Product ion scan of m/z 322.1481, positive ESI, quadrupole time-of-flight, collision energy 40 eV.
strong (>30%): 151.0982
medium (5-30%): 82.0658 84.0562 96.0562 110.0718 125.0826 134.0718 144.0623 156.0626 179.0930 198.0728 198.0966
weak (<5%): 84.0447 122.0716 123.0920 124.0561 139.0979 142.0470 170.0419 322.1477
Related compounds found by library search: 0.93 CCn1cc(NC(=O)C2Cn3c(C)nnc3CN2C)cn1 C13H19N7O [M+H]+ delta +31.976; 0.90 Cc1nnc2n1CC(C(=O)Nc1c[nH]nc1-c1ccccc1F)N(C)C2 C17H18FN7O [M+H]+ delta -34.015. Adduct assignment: [M+H]+. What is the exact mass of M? 321.1401. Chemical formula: C15H17F2N5O. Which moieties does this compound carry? amide; tertiary amine; benzene ring. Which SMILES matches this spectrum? Cc1nnc2n1CC(C(=O)Nc1ccc(C(F)F)cc1)N(C)C2.
